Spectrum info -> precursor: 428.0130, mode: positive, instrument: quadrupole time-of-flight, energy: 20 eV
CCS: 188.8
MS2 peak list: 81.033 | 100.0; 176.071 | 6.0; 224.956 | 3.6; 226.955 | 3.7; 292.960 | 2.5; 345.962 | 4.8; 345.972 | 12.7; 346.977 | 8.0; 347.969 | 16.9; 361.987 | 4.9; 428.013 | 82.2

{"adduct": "[M+H]+", "fragments": "346.977 C15H10BrNO4+; 345.972 C15H9BrNO4+; 224.956 C9H6BrO2+; 176.071 C10H10NO2+; 81.033 C5H5O+", "formula": "C20H14BrNO5", "rdbe": "14", "groups": "amide, benzene ring, furan, aryl bromide", "smiles": "O=C(c1cc(=O)c2cc(Br)ccc2o1)N(Cc1ccco1)Cc1ccco1"}
